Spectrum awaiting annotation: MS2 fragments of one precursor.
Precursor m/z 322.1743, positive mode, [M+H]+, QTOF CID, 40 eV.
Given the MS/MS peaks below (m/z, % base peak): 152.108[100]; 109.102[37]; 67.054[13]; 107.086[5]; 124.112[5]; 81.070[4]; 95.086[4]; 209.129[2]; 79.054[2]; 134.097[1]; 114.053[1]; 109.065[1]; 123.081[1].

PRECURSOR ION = C14H23F3N3O2+
FORMULA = C14H22F3N3O2
SMILES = N(CC(=O)N(C)CC(F)(F)F)C(=O)N1CCC2CCCCC21
